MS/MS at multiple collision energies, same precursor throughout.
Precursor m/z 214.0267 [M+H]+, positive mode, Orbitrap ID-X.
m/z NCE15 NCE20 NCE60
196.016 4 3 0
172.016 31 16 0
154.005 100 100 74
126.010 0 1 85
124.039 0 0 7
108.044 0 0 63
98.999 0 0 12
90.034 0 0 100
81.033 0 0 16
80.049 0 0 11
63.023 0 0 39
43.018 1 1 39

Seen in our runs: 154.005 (C7H5ClNO+) tops the low-energy scan, 90.034 (C6H4N+) tops the high-energy scan.
Formula	C9H8ClNO3
Smiles	CC(=O)Nc1c(Cl)cccc1C(=O)O
